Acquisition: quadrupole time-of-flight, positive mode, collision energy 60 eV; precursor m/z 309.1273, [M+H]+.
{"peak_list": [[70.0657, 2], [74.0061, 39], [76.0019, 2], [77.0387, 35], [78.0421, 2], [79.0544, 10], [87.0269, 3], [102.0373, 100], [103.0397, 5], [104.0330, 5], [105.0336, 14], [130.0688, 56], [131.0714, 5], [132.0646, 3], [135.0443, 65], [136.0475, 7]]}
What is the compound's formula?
C15H20N2O3S
Q: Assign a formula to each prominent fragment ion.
135.0443 C8H7O2+; 130.0688 C6H12NS+; 102.0373 C4H8NS+; 77.0387 C6H5+; 74.0061 C2H4NS+
Canonical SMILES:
CC(C(=O)NCc1ccc2c(c1)OCO2)N1CCSCC1
